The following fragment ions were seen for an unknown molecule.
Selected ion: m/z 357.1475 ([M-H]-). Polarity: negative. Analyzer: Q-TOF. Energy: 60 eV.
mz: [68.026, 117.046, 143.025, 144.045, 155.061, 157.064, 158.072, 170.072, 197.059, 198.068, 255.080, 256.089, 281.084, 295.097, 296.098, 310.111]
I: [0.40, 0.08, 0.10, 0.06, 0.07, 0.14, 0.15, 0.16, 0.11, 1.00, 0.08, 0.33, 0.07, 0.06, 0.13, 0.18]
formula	C20H18N6O
smiles	Cc1c[nH]c(-c2ccccc2NC(=O)c2ccc(-n3cncn3)c(C)c2)n1
